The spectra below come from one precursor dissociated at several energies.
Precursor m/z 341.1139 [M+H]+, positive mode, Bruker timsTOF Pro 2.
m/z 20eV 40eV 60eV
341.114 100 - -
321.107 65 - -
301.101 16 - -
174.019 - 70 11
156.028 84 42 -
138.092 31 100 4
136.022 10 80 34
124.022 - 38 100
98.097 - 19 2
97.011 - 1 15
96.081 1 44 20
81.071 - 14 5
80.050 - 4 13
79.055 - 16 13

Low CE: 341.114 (C16H19F2N2O2S+) most intense. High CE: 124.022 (C6H6NS+) most intense.
1. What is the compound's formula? C16H18F2N2O2S
2. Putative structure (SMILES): CCC(C(=O)Nc1ccc(SC(F)F)cc1)c1c(C)noc1C
